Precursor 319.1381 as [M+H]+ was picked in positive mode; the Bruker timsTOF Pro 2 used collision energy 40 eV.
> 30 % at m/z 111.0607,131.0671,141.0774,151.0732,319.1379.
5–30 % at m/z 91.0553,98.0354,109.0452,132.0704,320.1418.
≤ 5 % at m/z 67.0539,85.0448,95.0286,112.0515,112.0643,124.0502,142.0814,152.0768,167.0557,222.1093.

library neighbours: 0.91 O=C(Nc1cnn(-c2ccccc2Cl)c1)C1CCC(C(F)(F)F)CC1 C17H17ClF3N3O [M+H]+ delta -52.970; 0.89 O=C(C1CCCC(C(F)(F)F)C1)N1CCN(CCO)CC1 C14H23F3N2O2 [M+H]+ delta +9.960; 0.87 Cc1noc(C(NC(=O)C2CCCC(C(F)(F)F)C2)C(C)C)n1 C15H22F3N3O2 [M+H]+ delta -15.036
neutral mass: 318.1304
candidate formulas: C13H17F3N4O2 (+1.5 ppm), C18H20ClFN2 (+2.9 ppm), C11H22F3N2O3P (-3.7 ppm), C15H24ClFN2S (-7.7 ppm), C9H13F3N10 (+9.9 ppm); 48 CHNOPSFCl formulas within 10 ppm
formula: C13H17F3N4O2
fragments: 141.0774 C5H9N4O+; 131.0671 C7H9F2+; 111.0607 C7H8F+
smiles: O=C(C1CCC(C(F)(F)F)CC1)N1CCn2c(n[nH]c2=O)C1
